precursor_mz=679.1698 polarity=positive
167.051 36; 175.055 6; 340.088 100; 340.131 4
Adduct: [2M+H]+
Formula: C15H18ClN3O2S
Smiles: CC(C)n1cnc(S(=O)(=O)N2CCCc3cccc(Cl)c32)c1
Name: 8-chloro-1-{[1-(propan-2-yl)-1H-imidazol-4-yl]sulfonyl}-1,2,3,4-tetrahydroquinoline
Instrument: Bruker timsTOF Pro 2
Collision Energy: 40 eV
Ccs: 241.3
